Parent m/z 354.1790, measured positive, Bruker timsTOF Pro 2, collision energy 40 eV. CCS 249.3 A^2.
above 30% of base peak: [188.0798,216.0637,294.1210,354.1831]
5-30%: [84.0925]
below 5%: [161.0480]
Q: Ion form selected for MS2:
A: [M+Na]+
Q: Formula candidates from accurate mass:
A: C18H25N3O3 (+0.6 ppm), C12H26N7O2P (+3.7 ppm), C10H26FN5O6 (+9.3 ppm); 23 CHNOPSFCl formulas within 10 ppm
Q: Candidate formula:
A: C18H25N3O3
Q: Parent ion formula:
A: C18H25N3NaO3+
Q: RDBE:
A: 8
Q: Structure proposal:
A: c1c[nH]c(C2CC(OC)CN2CCOc2ccccc2OCC)n1
Q: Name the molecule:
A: 2-[(4R)-1-[2-(2-ethoxyphenoxy)ethyl]-4-methoxypyrrolidin-2-yl]-1H-imidazole
